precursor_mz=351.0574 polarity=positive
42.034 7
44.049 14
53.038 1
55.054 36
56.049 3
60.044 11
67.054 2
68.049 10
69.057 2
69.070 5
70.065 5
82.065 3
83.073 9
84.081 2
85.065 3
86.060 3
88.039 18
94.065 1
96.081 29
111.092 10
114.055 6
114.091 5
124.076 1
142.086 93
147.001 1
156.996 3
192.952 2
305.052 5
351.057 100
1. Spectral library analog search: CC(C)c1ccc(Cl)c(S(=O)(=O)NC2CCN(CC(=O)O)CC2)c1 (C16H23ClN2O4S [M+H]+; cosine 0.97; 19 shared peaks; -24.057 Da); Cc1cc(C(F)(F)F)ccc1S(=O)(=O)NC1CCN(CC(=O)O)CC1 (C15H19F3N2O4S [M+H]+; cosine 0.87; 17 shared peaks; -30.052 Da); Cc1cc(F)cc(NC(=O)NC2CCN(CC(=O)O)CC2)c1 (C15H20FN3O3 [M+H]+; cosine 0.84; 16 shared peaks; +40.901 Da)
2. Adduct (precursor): [M+H]+
3. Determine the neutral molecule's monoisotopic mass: 350.0503
4. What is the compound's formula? C13H16ClFN2O4S
5. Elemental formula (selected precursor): C13H17ClFN2O4S+
6. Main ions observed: 142.086 C7H12NO2+; 111.092 C6H11N2+; 96.081 C6H10N+; 88.039 C3H6NO2+; 68.049 C4H6N+; 60.044 C2H6NO+; 55.054 C4H7+; 44.049 C2H6N+
7. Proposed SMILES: O=C(O)CN1CCC(NS(=O)(=O)c2cc(F)cc(Cl)c2)CC1
8. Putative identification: 2-[4-(3-chloro-5-fluorobenzenesulfonamido)piperidin-1-yl]acetic acid
9. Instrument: Orbitrap ID-X
10. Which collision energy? merged NCE 15/20/60
